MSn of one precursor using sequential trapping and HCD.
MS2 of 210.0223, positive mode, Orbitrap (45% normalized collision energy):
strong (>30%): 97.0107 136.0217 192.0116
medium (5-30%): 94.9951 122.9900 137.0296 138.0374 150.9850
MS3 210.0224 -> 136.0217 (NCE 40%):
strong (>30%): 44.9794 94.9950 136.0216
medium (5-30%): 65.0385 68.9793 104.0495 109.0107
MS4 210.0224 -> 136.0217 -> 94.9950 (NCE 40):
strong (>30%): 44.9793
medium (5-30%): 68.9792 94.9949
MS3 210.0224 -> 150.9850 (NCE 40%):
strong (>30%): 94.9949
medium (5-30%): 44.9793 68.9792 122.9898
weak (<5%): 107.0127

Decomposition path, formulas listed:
C9H8NO3S+ -(C2H2O3)-> C7H6NS+ -(C2H3N)-> C5H3S+
C9H8NO3S+ -(C2H5NO)-> C7H3O2S+
- Which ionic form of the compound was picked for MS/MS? [M+H]+
- What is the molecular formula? C9H7NO3S
- Top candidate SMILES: s1cc(-c2cc(C(=O)O)co2)nc1C
